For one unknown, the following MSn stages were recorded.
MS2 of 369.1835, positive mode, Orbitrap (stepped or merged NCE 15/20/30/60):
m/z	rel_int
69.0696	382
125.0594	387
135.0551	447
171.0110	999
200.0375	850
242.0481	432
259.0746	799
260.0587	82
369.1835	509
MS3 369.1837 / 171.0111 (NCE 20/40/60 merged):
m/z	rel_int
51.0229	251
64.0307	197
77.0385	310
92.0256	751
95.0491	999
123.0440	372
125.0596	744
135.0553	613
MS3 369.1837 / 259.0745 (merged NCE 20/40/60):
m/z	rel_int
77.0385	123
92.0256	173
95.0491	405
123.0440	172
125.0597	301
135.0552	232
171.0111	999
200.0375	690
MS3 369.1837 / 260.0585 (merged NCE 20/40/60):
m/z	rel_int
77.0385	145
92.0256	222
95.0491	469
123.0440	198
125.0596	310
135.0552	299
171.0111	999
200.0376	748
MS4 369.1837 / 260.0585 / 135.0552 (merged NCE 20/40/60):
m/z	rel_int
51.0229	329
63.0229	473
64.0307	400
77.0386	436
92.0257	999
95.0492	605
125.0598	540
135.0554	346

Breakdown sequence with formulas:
C18H29N2O4S+, minus C11H22N2O gives C7H7O3S+
C18H29N2O4S+, minus C8H14 gives C10H15N2O4S+
ADDUCT	[M+H]+
FORMULA	C18H28N2O4S
SMILES	COc1ccc(S(=O)(=O)NCCC(=O)NC2CCCCCCC2)cc1
